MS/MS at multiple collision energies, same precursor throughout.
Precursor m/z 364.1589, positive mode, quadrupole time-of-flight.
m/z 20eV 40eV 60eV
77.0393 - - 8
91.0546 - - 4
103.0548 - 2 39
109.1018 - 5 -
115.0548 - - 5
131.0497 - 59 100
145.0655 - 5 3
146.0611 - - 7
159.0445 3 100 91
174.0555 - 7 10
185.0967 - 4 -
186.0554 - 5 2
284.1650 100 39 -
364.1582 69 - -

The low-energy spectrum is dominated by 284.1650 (C18H22NO2+), the high-energy spectrum by 131.0497 (C9H7O+).
{"adduct": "[M+H]+", "formula": "C19H25NO4S", "smiles": "O=C(c1oc2ccccc2c1CS(C)(=O)=O)N1CC(C)CCCC1C"}
